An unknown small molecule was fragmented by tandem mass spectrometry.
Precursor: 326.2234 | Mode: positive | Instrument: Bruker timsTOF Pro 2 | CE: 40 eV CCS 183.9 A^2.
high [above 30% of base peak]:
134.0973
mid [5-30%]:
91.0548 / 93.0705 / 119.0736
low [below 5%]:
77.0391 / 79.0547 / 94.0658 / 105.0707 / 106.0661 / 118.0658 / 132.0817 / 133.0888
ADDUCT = [M+H]+
NEUTRAL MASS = 325.2154
FRAGMENTS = 134.0973 C9H12N+, 119.0736 C8H9N+, 118.0658 C8H8N+, 93.0705 C7H9+, 91.0548 C7H7+, 77.0391 C6H5+
FORMULA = C20H27N3O
SMILES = Cc1ccc(NC(=O)CN(C)Cc2cccc(N(C)C)c2)c(C)c1
NAME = 2-({[3-(dimethylamino)phenyl]methyl}(methyl)amino)-N-(2,4-dimethylphenyl)acetamide
